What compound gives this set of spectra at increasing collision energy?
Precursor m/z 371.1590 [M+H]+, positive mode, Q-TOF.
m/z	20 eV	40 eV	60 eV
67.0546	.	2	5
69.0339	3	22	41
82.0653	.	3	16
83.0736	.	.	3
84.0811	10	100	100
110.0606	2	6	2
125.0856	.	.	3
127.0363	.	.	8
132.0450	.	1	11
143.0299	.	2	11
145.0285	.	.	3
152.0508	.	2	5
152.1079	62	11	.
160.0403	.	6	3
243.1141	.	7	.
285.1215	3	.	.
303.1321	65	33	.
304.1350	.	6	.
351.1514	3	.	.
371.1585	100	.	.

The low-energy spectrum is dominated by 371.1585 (C18H22F3N2O3+), the high-energy spectrum by 84.0811 (C5H10N+).
Fragments	303.1321 C14H18F3N2O2+; 143.0299 C7H5F2O+; 84.0811 C5H10N+; 82.0653 C5H8N+; 69.0339 C4H5O+
Formula	C18H21F3N2O3
Smiles	O=C(COc1ccccc1C(F)(F)F)NC1CCN(C(=O)C2CC2)CC1
Name	N-(1-cyclopropanecarbonylpiperidin-4-yl)-2-[2-(trifluoromethyl)phenoxy]acetamide
